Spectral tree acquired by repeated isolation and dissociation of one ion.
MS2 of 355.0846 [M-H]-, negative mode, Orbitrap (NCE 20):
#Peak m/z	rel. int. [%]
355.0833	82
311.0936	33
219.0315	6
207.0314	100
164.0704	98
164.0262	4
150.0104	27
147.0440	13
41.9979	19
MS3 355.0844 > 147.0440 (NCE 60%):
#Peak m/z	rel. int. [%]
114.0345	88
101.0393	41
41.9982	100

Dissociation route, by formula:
C19H16ClN2O3- -(C10H9ClN2O)-> C9H7O2-
Q: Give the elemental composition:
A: C19H17ClN2O3
Q: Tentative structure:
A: C(Cc1ccccc1)(NC(=O)Cn1ccc2ccc(Cl)cc21)C(=O)O
